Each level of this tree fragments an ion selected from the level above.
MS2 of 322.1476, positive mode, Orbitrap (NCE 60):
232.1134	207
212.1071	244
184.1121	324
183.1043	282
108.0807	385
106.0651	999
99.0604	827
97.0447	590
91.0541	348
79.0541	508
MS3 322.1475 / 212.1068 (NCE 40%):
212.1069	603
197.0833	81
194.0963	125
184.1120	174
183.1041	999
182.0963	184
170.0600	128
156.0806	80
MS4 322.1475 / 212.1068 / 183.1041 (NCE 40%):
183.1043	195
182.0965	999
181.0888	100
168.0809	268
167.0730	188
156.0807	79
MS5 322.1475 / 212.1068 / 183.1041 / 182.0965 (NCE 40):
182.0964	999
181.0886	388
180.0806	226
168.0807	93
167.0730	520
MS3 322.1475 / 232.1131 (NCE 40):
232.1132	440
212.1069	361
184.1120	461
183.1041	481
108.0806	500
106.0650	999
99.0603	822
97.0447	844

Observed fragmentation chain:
C15H18F2N5O+, minus CH4F2N4 gives C14H14NO+, minus CHO gives C13H13N+, minus H gives C13H12N+
C15H18F2N5O+, minus CH3FN4 gives C14H15FNO+
ADDUCT	[M+H]+
FORMULA	C15H17F2N5O
SMILES	O=C(Nc1cccc(Cc2nn[nH]n2)c1)C1CCCC(F)(F)C1
